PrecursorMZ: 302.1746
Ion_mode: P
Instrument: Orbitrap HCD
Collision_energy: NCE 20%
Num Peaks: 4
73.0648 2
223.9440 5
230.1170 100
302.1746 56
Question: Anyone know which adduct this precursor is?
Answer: [M+H]+
Question: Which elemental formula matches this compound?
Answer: C13H24ClN5O
Question: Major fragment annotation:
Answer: 230.1170 C9H17ClN5+
Question: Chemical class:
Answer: Organoheterocyclic compounds > Triazines > Aminotriazines
Question: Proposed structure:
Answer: CCCCCCNc1nc(Cl)nc(NC(C)(C)CO)n1
